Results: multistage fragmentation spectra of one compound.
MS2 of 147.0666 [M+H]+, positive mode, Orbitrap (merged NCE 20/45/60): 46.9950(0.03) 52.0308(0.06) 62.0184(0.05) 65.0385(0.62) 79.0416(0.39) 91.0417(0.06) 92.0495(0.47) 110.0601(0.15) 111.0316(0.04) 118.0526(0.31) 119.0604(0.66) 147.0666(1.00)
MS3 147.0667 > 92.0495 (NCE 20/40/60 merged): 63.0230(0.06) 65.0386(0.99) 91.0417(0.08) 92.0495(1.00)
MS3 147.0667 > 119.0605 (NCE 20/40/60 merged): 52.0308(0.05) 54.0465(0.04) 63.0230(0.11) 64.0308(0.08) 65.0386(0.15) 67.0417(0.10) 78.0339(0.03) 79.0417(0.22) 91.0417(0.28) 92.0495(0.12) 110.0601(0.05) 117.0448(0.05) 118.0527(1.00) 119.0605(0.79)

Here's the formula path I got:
C7H7N4+ -(CHN3)-> C6H6N+
C7H7N4+ -(N2)-> C7H7N2+
Formula: C7H6N4
Class: Pyridyltriazoles
Smiles: c1cncc(-c2cn[nH]n2)c1
